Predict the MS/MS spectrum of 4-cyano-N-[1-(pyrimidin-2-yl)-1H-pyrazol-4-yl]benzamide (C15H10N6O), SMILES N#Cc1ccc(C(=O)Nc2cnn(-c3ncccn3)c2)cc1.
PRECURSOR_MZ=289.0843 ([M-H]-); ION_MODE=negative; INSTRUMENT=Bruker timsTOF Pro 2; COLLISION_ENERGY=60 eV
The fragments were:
30-100%: 102.0342 [C7H4N-]
5-30%: 92.0259 [C4H2N3-],106.0417,159.0308,194.0338
0-5%: 94.0402 [C4H4N3-],105.0345 [C7H5O-],108.0199 [C4H2N3O-],143.0362 [C7H3N4-]
Ion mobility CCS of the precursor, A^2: 170.5
